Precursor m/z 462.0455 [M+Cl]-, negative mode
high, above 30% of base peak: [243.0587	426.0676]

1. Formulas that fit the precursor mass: C20H15F5NO2P (+0.1 ppm), C10H23ClFN5O6S2 (-0.3 ppm), C21H18ClN3O3S (+0.8 ppm), C16H18N3O9P (-4.6 ppm), C15H20Cl2F5NO3 (+4.8 ppm); 133 CHNOPSFCl formulas within 5 ppm
2. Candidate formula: C21H18ClN3O3S
3. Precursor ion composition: C21H18Cl2N3O3S-
4. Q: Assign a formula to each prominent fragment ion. 426.0676 C21H17ClN3O3S-
5. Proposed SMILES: COc1ccc(-c2cn3c(CC(=O)Nc4ccc(OC)c(Cl)c4)csc3n2)cc1
6. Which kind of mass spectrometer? Orbitrap ID-X
7. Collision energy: 20% (normalized)
